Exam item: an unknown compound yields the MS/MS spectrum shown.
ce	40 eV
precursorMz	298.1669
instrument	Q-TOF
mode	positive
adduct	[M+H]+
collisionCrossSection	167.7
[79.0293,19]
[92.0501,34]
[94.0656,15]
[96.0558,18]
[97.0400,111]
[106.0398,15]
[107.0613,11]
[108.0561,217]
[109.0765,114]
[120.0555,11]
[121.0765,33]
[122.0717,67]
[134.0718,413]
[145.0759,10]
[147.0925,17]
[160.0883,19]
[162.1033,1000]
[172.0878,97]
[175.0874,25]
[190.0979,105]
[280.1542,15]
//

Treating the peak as [M+H]+ leaves a neutral of 298.1669 - 1.0073 = 297.1596 Da.
Within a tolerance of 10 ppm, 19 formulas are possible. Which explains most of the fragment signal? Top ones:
C13H20FN5O2 -1.6 ppm, 95%
C16H19N5O +2.2 ppm, 100%
C14H24N3O2P -3.3 ppm, 95%
C13H23N5OS -9.1 ppm, 95%
C13H29ClNO2P -9.5 ppm, 92%
The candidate C16H19N5O wins on explained fragment intensity; error +2.2 ppm, RDBE 10.
Main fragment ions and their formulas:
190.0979 C10H12N3O+, loss of C6H8N2
172.0878 C10H10N3+, loss of C6H10N2O
162.1033 C9H12N3+, loss of C7H8N2O
134.0718 C7H8N3+, loss of C9H12N2O
122.0717 C6H8N3+, loss of C10H12N2O
109.0765 C6H9N2+, loss of C10H11N3O
108.0561 C5H6N3+, loss of C11H14N2O
Cleaved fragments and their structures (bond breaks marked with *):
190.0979 *C(=O)C1CCCN(c2ncccn2)C1
162.1033 *C1CCCN(c2ncccn2)C1
109.0765 *Nc1ccc(C)cn1
Pretty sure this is Cc1ccc(NC(=O)C2CCCN(c3ncccn3)C2)nc1 - formula checks out as C16H19N5O.
Mirror-image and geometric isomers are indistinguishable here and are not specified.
